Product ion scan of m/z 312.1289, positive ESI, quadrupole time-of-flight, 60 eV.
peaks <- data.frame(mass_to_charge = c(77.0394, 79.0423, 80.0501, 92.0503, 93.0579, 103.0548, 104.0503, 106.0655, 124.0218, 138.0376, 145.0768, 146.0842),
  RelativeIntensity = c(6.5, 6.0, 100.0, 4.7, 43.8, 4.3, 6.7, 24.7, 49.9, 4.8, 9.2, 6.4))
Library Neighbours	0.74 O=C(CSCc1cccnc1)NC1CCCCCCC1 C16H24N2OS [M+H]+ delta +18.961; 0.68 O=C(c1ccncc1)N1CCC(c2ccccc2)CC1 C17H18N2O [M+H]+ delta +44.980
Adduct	[M+H]+
Formula	C16H17N5S
Fragments	124.0218 C6H6NS+, 93.0579 C6H7N+, 80.0501 C5H6N+
Smiles	Cc1cccc(C)c1-n1nnnc1CSCc1ccncc1
Name	4-[({[1-(2,6-dimethylphenyl)-1H-1,2,3,4-tetrazol-5-yl]methyl}sulfanyl)methyl]pyridine
